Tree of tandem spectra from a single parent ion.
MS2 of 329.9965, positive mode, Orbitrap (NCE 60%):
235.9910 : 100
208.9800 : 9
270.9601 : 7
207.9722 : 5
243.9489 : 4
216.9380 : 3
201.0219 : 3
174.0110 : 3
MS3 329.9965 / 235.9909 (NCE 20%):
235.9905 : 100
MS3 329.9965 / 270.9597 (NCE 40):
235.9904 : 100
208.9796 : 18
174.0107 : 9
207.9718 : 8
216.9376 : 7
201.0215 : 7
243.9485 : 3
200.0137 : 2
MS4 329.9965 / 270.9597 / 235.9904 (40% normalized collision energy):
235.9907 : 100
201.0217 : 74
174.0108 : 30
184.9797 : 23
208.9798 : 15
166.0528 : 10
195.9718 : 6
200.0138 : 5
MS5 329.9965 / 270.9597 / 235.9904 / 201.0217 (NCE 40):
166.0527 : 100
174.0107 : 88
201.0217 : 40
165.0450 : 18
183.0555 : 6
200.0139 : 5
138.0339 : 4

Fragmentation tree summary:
C13H11Cl3N3O+, minus C2H5ClNO gives C11H6Cl2N2+
C13H11Cl3N3O+, minus C2H5NO gives C11H6Cl3N2+, minus Cl gives C11H6Cl2N2+, minus Cl gives C11H6ClN2+
{"adduct": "[M+H]+", "formula": "C13H10Cl3N3O", "smiles": "CNC(=O)c1ccc(-c2cc(Cl)cc(Cl)c2Cl)c(N)n1"}
